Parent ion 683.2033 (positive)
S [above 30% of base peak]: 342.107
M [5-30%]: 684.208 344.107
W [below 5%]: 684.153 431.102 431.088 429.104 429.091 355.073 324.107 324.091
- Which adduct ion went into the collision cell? [2M+H]+
- Exact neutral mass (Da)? 341.0987
- State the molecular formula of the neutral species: C15H14F3N3O3
- Instrument: Bruker timsTOF Pro 2
- CE: 20 eV
- Collision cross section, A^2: 241.2
